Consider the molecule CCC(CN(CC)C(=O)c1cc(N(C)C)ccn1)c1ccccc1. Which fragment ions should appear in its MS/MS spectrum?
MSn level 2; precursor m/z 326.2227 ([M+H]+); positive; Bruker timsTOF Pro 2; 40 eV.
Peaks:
91.055,53  93.058,2  94.065,3  106.053,3  121.076,100  139.087,5  148.087,27  176.118,13  194.129,13
CCS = 179.5
